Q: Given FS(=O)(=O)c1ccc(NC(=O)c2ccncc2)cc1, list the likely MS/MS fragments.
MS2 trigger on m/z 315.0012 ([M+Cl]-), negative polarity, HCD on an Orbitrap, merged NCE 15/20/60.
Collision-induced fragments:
**over 30%** 279.024
**5 to 30%** 82.960	133.016	174.986	199.982
**up to 5%** 41.998	134.024	136.020
